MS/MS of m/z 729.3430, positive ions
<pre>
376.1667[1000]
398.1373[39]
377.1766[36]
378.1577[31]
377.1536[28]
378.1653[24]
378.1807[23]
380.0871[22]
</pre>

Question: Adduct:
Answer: [2M+Na]+
Question: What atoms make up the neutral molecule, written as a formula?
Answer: C17H27N3O3S
Question: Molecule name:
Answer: N-cyclohexyl-4-(3-hydroxyphenyl)-N-methylpiperazine-1-sulfonamide
Question: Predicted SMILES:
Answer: CN(C1CCCCC1)S(=O)(=O)N1CCN(c2cccc(O)c2)CC1
Question: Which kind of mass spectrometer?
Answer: Bruker timsTOF Pro 2
Question: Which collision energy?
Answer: 60 eV
Question: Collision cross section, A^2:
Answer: 257.2
